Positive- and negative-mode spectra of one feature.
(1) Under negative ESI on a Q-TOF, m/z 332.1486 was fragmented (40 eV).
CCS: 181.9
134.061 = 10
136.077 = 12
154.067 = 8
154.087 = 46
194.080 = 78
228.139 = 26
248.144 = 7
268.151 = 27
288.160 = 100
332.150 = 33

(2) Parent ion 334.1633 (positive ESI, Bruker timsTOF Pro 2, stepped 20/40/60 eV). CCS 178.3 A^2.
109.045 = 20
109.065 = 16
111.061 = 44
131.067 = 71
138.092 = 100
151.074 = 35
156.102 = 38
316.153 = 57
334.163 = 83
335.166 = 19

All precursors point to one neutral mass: 333.1559 from 332.1486 as [M-H]-; 333.1560 from 334.1633 as [M+H]+.
Write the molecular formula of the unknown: C16H22F3NO3. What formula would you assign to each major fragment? from the [M+H]+ precursor, 316.153 C16H21F3NO2+, 156.102 C8H14NO2+, 138.092 C8H12NO+, 131.067 C7H9F2+, 111.061 C7H8F+. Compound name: 6-[3-(trifluoromethyl)cyclohexanecarbonyl]-6-azaspiro[2.5]octane-1-carboxylic acid. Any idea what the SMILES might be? C1C(C(=O)N2CCC3(CC2)CC3C(=O)O)CCCC1C(F)(F)F.
